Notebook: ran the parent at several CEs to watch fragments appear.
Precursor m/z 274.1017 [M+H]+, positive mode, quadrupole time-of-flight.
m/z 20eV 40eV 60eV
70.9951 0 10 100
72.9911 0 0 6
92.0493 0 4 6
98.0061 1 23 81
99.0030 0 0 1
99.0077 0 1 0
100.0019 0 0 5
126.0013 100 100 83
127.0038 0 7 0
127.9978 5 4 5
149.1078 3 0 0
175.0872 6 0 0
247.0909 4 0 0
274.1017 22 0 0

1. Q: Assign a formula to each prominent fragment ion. 126.0013 C5H4NOS+; 98.0061 C4H4NS+
2. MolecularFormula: C14H15N3OS
3. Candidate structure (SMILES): Cc1ncsc1C(=O)N(Cc1ccccn1)C1CC1
